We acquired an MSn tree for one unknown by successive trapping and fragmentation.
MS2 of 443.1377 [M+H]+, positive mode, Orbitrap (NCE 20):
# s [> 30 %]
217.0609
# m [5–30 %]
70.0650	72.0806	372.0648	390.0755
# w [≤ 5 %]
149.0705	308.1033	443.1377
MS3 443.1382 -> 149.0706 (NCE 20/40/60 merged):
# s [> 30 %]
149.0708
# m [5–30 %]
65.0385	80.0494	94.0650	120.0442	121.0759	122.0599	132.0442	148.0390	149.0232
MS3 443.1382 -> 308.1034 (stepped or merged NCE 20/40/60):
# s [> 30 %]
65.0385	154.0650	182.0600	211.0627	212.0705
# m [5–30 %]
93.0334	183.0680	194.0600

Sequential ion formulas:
C21H23N4O5S+ -(C13H14N2O4S)-> C8H9N2O+
C21H23N4O5S+ -(C4H9NO2S)-> C17H14N3O3+
Formula: C21H22N4O5S
Smiles: Cc1nc(COc2ccc(C(=O)Nc3ccc(S(=O)(=O)N(C)C4CC4)cc3)cc2)no1
